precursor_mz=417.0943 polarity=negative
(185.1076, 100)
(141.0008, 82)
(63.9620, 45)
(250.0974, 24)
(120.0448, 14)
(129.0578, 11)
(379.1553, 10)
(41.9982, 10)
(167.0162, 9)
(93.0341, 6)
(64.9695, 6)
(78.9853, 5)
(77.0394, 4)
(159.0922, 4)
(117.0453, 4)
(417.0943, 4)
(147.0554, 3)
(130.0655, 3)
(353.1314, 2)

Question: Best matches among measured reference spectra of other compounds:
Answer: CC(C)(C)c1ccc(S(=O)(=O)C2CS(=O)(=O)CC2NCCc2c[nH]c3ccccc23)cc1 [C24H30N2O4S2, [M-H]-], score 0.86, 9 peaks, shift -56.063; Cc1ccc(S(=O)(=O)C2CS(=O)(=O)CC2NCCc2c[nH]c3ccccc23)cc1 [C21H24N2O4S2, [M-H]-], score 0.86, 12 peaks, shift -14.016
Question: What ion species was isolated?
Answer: [M-H]-
Question: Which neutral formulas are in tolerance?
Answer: C20H22N2O4S2 (-1.3 ppm), C10H24Cl2F3N6O2P (-2.8 ppm), C18H23ClO9 (-3.5 ppm); 126 CHNOPSFCl formulas within 5 ppm
Question: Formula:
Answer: C20H22N2O4S2
Question: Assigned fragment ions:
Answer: 185.1076 C12H13N2-; 167.0162 C8H7O2S-; 141.0008 C6H5O2S-; 129.0578 C9H7N-; 78.9853 CH3O2S-; 77.0394 C6H5-; 64.9695 HO2S-; 63.9620 O2S-
Question: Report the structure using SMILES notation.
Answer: O=S1(=O)CC(NCCc2c[nH]c3ccccc23)C(S(=O)(=O)c2ccccc2)C1
Question: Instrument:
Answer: Orbitrap ID-X, MSn scans merged into one pseudo-MS2
Question: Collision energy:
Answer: stepped or merged NCE 20/30/40/60
